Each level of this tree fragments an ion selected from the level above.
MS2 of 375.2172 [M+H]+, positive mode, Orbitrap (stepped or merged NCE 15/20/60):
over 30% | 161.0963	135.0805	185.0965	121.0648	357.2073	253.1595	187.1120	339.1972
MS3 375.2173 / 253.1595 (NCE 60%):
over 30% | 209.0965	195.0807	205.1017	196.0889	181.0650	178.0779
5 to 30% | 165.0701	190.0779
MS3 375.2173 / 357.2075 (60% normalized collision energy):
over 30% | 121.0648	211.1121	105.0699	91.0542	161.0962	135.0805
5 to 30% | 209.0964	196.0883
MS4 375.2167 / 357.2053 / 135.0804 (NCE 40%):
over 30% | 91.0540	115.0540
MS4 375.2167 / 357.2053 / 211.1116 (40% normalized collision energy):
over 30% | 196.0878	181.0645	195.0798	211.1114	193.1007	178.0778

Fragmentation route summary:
C22H31O5+, minus C4H10O4 gives C18H21O+
C22H31O5+, minus H2O gives C22H29O4+, minus C13H18O3 gives C9H11O+
C22H31O5+, minus H2O gives C22H29O4+, minus C7H14O3 gives C15H15O+
Question: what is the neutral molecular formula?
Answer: C22H30O5
Question: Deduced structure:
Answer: CC1CC2C(C(O)CC3(C)C2CCC3(O)C(=O)CO)C2(C)C=CC(=O)C=C12
Question: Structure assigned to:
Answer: methylprednisolone
